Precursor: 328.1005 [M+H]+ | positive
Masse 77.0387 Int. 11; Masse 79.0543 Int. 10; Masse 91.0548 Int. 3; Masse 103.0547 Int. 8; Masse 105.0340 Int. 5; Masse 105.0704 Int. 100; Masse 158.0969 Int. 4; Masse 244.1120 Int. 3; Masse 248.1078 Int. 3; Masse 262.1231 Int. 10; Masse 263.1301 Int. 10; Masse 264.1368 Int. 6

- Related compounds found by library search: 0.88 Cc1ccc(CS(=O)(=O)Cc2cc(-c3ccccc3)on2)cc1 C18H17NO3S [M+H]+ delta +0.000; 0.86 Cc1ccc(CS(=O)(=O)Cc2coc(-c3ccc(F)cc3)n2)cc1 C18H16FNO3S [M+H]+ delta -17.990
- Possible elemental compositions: C18H17NO3S (+0.9 ppm), C19H10FN5 (+3.7 ppm), C12H20Cl2FN3O2 (+4.8 ppm), C11H17F3N3O3P (-8.4 ppm); 61 CHNOPSFCl formulas within 10 ppm
- Top-ranked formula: C18H17NO3S
- Canonical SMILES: Cc1cccc(CS(=O)(=O)Cc2cc(-c3ccccc3)on2)c1
- Proposed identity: 3-{[(3-methylphenyl)methanesulfonyl]methyl}-5-phenyl-1,2-oxazole
- Instrument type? Bruker timsTOF Pro 2
- CE: stepped 20/40/60 eV
- CCS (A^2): 171.8
